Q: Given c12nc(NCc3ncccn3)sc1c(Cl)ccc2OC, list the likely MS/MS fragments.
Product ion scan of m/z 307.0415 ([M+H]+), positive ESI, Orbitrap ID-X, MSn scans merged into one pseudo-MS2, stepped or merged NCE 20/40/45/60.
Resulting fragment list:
strong (>30%): 184.993 185.977 307.041
medium (5-30%): 96.003 108.055 123.014 150.025 151.009 184.970 187.993 212.988 274.991
